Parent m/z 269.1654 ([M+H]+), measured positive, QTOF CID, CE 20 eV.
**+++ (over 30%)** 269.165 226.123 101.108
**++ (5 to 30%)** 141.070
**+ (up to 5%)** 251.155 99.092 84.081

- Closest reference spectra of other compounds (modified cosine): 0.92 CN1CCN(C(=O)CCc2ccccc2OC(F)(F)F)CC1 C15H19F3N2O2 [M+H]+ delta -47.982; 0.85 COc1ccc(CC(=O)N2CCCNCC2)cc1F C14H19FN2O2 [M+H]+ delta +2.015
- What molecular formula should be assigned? C17H20N2O
- Assign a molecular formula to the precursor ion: C17H21N2O+
- Substructures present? amide; secondary amine; benzene ring
- Can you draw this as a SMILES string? O=C(Cc1cccc2ccccc12)N1CCCNCC1
